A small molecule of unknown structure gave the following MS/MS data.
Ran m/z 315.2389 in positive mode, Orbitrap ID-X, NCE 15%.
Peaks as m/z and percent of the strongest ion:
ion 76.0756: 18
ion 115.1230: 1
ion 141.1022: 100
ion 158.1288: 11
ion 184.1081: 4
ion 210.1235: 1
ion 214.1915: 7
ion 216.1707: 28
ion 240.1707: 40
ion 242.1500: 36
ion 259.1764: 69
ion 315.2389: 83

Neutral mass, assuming [M+H]+: 315.2389 - 1.0073 = 314.2316 Da.
The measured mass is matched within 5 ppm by C15H30N4O3 alone (-0.5 ppm, RDBE 3).
Key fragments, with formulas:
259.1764 C11H23N4O3+, loss of butene (C4H8)
242.1500 C11H20N3O3+, loss of C4H11N
240.1707 C12H22N3O2+, loss of C3H9NO
216.1707 C10H22N3O2+, loss of C5H9NO
214.1915 C11H24N3O+, loss of C4H7NO2
184.1081 C8H14N3O2+, loss of C7H17NO
158.1288 C7H16N3O+, loss of C8H15NO2
141.1022 C7H13N2O+, loss of C8H18N2O2
76.0756 C3H10NO+, loss of C12H21N3O2
The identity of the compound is COCCNC(=O)NCC1CCN(C(=O)NC(C)(C)C)CC1, formula C15H30N4O3.
